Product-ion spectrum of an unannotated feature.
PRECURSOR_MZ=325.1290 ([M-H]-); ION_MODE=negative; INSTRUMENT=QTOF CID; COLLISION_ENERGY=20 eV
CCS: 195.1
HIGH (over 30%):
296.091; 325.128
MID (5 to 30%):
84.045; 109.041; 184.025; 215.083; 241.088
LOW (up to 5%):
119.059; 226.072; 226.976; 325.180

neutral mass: 326.1379
precursor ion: C17H17N4O3-
fragments: 296.091 C15H12N4O3-; 215.083 C12H11N2O2-; 109.041 C5H5N2O-
formula: C17H18N4O3
rdbe: 11
smiles: CCOc1ccc2cc(C(=O)NCc3nnc(C4CC4)o3)[nH]c2c1
